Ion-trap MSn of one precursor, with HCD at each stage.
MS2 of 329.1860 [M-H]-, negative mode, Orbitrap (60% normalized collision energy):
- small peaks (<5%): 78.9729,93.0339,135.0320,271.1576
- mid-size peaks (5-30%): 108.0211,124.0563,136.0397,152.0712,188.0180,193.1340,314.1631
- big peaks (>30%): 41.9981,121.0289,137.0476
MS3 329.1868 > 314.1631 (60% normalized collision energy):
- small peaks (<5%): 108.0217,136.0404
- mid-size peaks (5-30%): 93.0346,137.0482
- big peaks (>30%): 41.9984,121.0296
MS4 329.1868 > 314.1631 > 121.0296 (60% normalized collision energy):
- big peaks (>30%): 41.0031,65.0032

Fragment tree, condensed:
C19H25N2O3- -(CH3)-> C18H22N2O3- -(C11H17N2O)-> C7H5O2-
Q: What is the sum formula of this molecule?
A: C19H26N2O3
Q: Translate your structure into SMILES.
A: COc1ccc(CNC(=O)NC23CC4CC(CC(C4)C2)C3)cc1O
